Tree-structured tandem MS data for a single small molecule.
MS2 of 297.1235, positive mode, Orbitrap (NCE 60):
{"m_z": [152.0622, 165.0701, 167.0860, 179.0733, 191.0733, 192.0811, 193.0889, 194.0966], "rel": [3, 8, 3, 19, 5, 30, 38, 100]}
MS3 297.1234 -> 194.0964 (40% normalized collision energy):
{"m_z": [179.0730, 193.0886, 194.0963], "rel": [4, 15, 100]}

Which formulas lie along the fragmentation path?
C17H17N2O3+ -(C3H5NO3)-> C14H12N+
{"adduct": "[M+H]+", "formula": "C17H16N2O3", "class": "Organoheterocyclic compounds > Benzazepines > Dibenzazepines", "name": "Eslicarbazepine acetate", "smiles": "CC(=O)OC1Cc2ccccc2N(C(N)=O)c2ccccc21"}
